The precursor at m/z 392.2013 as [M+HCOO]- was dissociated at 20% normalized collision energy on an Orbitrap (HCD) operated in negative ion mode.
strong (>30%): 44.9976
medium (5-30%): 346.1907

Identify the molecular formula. C19H29N3OS. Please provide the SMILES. Cc1cc(N2CCC(CNC(=O)CSC3CCCC3)CC2)ccn1.
